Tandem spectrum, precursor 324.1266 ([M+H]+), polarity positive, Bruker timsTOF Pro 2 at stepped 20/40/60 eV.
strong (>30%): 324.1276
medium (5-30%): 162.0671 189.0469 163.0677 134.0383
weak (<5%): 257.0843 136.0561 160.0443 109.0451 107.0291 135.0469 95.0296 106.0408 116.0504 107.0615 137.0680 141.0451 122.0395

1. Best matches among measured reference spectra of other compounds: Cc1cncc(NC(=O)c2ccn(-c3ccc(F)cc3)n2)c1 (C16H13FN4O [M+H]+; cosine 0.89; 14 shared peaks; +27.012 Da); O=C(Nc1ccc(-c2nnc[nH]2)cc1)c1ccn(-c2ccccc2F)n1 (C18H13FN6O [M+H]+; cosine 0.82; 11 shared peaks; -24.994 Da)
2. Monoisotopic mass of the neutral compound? 323.1182
3. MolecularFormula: C17H14FN5O
4. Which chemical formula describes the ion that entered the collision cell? C17H15FN5O+
5. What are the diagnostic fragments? 109.0451 = fluorobenzyl
6. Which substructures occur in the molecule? amide, benzene ring, pyrazole, pyrimidine, aryl fluoride
7. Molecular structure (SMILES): O=C(Nc1cnc(C2CC2)nc1)c1ccn(-c2cccc(F)c2)n1
